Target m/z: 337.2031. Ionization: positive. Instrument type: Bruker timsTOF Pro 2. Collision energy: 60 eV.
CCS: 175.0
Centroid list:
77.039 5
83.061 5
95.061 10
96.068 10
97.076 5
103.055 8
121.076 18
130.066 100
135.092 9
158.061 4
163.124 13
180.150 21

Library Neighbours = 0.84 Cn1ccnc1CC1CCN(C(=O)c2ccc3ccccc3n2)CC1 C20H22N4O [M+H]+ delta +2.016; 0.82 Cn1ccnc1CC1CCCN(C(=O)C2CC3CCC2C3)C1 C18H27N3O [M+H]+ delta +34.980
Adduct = [M+H]+
Formula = C20H24N4O
Fragments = 180.150 C10H18N3+, 163.124 C10H15N2+, 135.092 C8H11N2+, 130.066 C9H8N+, 121.076 C7H9N2+, 96.068 C5H8N2+, 95.061 C5H7N2+, 77.039 C6H5+
Smiles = Cn1ccnc1CC1CCCN(C(=O)Cc2c[nH]c3ccccc23)C1
